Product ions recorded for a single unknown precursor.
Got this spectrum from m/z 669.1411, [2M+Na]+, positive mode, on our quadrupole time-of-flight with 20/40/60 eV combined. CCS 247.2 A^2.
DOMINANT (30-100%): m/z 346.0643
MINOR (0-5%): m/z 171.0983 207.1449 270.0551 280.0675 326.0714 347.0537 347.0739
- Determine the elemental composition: C11H15F2N3O4S
- Any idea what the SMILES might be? O=C(O)C1CCCCN1S(=O)(=O)c1cnn(CC(F)F)c1
